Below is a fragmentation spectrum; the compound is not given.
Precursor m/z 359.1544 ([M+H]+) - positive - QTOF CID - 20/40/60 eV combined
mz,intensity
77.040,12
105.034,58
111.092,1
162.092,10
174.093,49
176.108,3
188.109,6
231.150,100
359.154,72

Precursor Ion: C18H23N4O2S+
Formula: C18H22N4O2S
Rdbe: 10
Smiles: CC(C(=O)Nc1nccs1)N1CCCN(C(=O)c2ccccc2)CC1
